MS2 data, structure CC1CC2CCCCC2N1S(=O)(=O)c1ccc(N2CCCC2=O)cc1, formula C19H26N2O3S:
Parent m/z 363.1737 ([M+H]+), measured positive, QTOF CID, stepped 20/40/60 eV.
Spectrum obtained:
(81.0702,30)
(123.1177,16)
(160.0766,100)
(176.0713,37)
(224.0381,74)
(241.0643,17)
(267.0803,51)
(363.1740,48)
Collision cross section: 185.6
